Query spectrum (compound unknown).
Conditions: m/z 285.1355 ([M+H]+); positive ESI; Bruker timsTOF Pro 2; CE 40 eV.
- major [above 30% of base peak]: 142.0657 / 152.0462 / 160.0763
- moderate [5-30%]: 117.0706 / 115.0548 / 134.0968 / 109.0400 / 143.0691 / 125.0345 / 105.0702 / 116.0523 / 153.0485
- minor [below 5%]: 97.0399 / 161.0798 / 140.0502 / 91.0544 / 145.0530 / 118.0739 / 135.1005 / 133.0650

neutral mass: 284.1273
formula: C15H16N4O2
rdbe: 10
smiles: Cn1ccnc(NC(=O)N2CCc3ccccc3C2)c1=O
